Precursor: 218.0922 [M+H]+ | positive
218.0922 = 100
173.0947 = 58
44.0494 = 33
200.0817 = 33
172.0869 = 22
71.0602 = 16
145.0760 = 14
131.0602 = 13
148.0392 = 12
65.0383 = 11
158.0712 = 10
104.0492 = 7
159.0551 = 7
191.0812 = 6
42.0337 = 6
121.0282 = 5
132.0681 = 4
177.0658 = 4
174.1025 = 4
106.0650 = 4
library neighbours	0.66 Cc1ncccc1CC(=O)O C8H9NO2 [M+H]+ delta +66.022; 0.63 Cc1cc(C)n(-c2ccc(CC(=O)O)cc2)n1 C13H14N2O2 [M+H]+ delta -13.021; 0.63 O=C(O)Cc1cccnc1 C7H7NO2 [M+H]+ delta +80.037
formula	C11H11N3O2
fragments	200.0817 C11H10N3O+; 173.0947 C10H11N3+; 172.0869 C10H10N3+; 158.0712 C9H8N3+; 104.0492 C7H6N+
smiles	Cn1cc(Nc2cccc(C(=O)O)c2)cn1
instrument	Orbitrap ID-X
collision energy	merged NCE 20/30/60
